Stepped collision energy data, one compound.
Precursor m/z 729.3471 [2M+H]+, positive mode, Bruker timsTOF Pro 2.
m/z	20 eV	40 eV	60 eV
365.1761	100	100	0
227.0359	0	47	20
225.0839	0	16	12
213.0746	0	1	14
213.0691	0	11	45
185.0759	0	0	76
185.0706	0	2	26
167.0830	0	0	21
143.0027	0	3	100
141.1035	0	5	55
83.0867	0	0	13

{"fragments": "213.0691 C9H13N2O2S+, 143.0027 C3H3N4OS+, 141.1035 C7H13N2O+, 83.0867 C6H11+", "formula": "C16H24N6O2S", "smiles": "CC(C)(C)c1cc(NC(=O)CSc2nnnn2C2CCCCC2)on1"}
